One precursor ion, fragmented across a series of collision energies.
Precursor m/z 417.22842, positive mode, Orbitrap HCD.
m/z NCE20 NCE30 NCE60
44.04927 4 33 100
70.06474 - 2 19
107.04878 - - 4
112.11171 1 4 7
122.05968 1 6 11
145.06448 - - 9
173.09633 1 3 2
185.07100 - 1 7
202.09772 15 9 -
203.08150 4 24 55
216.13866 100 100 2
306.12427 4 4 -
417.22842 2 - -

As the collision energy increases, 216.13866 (C14H18NO+) gives way to 44.04927 (C2H6N+) as the dominant ion.
adduct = [M+H]+
fragments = 216.13866 C14H18NO+, 202.09772 C11H12N3O+, 122.05968 C7H8NO+, 70.06474 C4H8N+, 44.04927 C2H6N+
formula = C25H28N4O2
smiles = Cc1[nH]c(-c2ccccc2)nc1C(=O)NC1CC2(CCN(C)CC2)Oc2ccccc21
